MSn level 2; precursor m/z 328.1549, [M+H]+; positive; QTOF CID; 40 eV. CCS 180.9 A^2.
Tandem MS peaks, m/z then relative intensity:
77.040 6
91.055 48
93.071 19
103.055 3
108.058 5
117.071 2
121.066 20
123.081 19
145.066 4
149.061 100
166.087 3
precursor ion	C19H22NO4+
diagnostic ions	91.055 = benzyl/tropylium, 77.040 = phenyl
formula	C19H21NO4
rdbe	10
smiles	c1(C)c(OC)cccc1C(=O)NC(CC(=O)O)c1cccc(C)c1
